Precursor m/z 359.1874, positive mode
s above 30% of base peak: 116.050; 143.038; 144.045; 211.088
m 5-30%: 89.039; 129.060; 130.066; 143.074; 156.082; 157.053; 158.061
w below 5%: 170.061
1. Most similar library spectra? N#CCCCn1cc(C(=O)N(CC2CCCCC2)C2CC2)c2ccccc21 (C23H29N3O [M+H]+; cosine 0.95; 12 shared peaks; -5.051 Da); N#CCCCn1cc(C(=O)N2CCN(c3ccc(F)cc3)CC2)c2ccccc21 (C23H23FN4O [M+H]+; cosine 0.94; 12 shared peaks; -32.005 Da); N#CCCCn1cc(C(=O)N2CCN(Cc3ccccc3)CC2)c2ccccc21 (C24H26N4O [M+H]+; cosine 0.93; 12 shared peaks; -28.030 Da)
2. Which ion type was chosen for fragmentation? [M+H]+
3. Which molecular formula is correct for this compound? C22H22N4O
4. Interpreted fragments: 211.088 C13H11N2O+; 170.061 C11H8NO+; 158.061 C10H8NO+; 156.082 C11H10N+; 144.045 C9H6NO+; 143.074 C10H9N+; 130.066 C9H8N+; 116.050 C8H6N+
5. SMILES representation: N#CCCCn1cc(C(=O)N(Cc2ccccn2)C2CC2)c2ccccc21
6. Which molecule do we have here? 1-(3-cyanopropyl)-N-cyclopropyl-N-[(pyridin-2-yl)methyl]-1H-indole-3-carboxamide
7. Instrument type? Bruker timsTOF Pro 2
8. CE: 60 eV
9. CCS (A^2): 187.4
